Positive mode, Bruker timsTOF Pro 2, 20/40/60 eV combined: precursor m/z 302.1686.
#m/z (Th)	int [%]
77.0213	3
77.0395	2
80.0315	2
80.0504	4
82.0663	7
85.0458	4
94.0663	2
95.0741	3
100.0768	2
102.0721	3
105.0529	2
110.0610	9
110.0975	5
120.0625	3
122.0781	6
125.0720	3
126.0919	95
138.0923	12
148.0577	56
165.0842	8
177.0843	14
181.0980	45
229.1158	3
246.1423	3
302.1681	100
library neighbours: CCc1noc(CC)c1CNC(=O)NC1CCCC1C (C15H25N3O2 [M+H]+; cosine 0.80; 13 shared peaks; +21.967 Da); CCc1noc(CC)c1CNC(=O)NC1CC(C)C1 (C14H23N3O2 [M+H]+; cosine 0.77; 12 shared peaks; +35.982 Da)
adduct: [M+H]+
formula: C14H21F2N3O2
fragments: 181.0980 C9H13N2O2+, 148.0577 C6H8F2NO+, 126.0919 C7H12NO+
rdbe: 5
groups: urea; pyrrolidine
smiles: CCc1noc(CC)c1CNC(=O)N1CCCC1C(F)F
